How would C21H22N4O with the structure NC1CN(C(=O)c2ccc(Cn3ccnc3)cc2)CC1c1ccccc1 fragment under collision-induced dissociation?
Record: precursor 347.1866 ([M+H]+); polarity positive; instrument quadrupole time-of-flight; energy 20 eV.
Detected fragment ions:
* 119.050 -> 2.5 "C8H7O+"
* 132.081 -> 28.1 "C9H10N+"
* 175.087 -> 7.7 "C10H11N2O+"
* 195.117 -> 12.5
* 221.097 -> 2.4 "C16H13O+"
* 279.150 -> 69.2 "C18H19N2O+"
* 347.187 -> 100.0 "C21H23N4O+"
Collision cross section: 201.9
